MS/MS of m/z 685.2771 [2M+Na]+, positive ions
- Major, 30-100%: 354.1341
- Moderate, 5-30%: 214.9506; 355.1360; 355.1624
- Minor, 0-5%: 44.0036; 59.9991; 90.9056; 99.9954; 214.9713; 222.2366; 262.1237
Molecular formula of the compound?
C16H18FN5O2
Assign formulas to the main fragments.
354.1341 C16H18FN5NaO2+
Tentative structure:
c1(C2CCC(CNC(=O)c3ccncc3F)O2)nc(C2CC2)n[nH]1
Which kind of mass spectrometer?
Bruker timsTOF Pro 2
Which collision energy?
60 eV
Collision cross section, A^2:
252.7
